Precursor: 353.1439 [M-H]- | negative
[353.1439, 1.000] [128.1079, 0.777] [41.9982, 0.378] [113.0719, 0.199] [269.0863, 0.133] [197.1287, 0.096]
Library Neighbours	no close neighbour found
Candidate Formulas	C11H18N10O4 (-0.2 ppm), C18H24ClFN2O2 (+0.4 ppm), C12H19FN10S (+3.6 ppm), C16H29ClFO3P (-4.3 ppm); 33 CHNOPSFCl formulas within 5 ppm
Formula	C18H24ClFN2O2
Smiles	CN(CC1(O)CCCC1)C(=O)NC1CC(c2ccc(F)c(Cl)c2)C1
Instrument	Orbitrap ID-X
Collision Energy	20% (normalized)
